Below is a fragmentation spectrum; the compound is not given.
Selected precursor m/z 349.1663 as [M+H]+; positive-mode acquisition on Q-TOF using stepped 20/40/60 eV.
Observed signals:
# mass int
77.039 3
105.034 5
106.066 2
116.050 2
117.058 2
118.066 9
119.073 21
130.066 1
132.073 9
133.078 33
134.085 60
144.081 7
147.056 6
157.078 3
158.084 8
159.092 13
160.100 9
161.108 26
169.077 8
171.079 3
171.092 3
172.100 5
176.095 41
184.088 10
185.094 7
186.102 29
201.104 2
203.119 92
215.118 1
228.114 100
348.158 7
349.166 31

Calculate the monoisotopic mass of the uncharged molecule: 348.1586
Formula, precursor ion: C20H21N4O2+
Proposed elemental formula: C20H20N4O2
2D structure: CC(=O)N1CCc2cc(NC(C)c3nnc(-c4ccccc4)o3)ccc21
So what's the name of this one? 1-(5-{[1-(5-phenyl-1,3,4-oxadiazol-2-yl)ethyl]amino}-2,3-dihydro-1H-indol-1-yl)ethan-1-one
